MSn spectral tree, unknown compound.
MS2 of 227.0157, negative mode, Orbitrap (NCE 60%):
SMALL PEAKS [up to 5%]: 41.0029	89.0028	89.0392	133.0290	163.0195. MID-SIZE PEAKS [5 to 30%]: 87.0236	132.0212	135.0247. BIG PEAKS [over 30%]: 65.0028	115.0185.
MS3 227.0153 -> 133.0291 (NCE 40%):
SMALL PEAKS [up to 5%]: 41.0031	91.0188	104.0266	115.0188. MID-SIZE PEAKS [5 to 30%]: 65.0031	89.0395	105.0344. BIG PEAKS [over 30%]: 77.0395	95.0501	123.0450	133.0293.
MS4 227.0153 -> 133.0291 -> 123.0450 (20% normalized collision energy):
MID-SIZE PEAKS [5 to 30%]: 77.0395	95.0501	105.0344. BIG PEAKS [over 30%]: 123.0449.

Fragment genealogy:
C10H5F2O4- -(C2F2O2)-> C8H5O2-
Question: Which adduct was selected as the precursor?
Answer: [M-H]-
Question: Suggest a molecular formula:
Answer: C10H6F2O4
Question: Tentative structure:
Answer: O=C(O)c1cc2ccc(OC(F)F)cc2o1
Question: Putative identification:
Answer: 6-(difluoromethoxy)-1-benzofuran-2-carboxylic acid
